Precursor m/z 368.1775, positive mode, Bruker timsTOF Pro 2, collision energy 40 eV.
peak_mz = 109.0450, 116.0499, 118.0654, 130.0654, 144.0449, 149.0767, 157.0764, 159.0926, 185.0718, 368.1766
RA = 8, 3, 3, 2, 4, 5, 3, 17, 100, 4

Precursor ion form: [M+H]+. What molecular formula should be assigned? C21H22FN3O2. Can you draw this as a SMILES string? Cc1cc(C(=O)NCC(CO)Cc2ccccc2F)nn1-c1ccccc1.
